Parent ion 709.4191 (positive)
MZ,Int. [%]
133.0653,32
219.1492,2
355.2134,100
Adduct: [2M+H]+
Formula: C20H26N4O2
Precursor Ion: C40H53N8O4+
Rdbe: 10
Groups: amide; benzene ring; piperazine; pyrazole
Smiles: CCc1ccc(C(=O)N2CCN(C(=O)Cc3c(C)n[nH]c3C)CC2)cc1
Instrument: Bruker timsTOF Pro 2
Collision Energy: stepped 20/40/60 eV
Ccs: 258.9
